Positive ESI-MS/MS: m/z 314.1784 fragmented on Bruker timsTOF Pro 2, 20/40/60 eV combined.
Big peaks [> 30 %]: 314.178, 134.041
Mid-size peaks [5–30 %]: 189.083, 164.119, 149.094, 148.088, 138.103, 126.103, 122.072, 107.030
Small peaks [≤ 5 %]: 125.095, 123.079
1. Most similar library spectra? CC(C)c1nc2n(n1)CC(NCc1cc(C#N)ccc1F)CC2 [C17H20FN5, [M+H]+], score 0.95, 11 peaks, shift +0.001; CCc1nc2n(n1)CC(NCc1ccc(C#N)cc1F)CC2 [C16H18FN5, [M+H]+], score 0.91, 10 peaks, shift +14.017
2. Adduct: [M+H]+
3. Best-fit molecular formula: C17H20FN5
4. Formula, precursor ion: C17H21FN5+
5. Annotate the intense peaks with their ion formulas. 164.119 C9H14N3+, 138.103 C7H12N3+, 134.041 C8H5FN+
6. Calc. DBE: 10
7. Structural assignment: CC(C)c1nc2n(n1)CC(NCc1ccc(C#N)cc1F)CC2
